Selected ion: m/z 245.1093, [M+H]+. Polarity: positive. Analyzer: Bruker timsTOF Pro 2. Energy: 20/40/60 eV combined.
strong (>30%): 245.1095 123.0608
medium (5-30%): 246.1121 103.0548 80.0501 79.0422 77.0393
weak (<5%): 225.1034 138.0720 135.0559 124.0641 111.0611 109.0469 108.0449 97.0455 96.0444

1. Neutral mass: 244.1012
2. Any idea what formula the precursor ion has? C14H14FN2O+
3. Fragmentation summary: 138.0720 C8H9FN+; 135.0559 C7H7N2O+; 123.0608 C8H8F+; 103.0548 C8H7+
4. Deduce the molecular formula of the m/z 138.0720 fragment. C8H9FN+
5. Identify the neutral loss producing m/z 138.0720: C6H5NO
6. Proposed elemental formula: C14H13FN2O
7. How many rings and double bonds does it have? 9
8. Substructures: amide, benzene ring, pyridine, aryl fluoride
9. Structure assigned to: N-[(4-fluoro-3-methylphenyl)methyl]pyridine-4-carboxamide
10. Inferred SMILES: Cc1cc(CNC(=O)c2ccncc2)ccc1F
